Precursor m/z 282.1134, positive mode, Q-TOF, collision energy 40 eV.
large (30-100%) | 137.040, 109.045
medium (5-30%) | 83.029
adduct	[M+H]+
candidate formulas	C14H16FNO4 (-0.8 ppm), C9H16F5NO3 (+3.9 ppm), C11H17F2NO5 (-4.8 ppm), C8H20N5O2PS (-5.0 ppm), C12H21F2NS2 (-7.9 ppm); 26 CHNOPSFCl formulas within 10 ppm
formula	C14H16FNO4
precursor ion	C14H17FNO4+
fragments	137.040 C8H6FO+, 109.045 C7H6F+
rdbe	7
smiles	COC1(C(=O)O)CCN(C(=O)c2cccc(F)c2C)C1
